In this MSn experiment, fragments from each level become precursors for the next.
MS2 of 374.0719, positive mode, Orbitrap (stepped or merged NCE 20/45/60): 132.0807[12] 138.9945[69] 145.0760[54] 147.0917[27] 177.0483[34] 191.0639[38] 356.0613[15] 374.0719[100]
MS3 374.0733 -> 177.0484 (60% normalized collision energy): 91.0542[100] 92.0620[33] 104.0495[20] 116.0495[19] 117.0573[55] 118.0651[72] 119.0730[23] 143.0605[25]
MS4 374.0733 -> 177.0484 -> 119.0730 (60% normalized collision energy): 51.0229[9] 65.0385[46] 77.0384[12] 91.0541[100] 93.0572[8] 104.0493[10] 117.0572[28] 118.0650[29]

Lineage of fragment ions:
C18H17ClN3O2S+ -(C9H8ClNO2)-> C9H9N2S+ -(CNS)-> C8H9N+
Adduct: [M+H]+
Formula: C18H16ClN3O2S
Smiles: Cc1ccc(C)c(N2C(=O)CSC2=NNC(=O)c2ccccc2Cl)c1
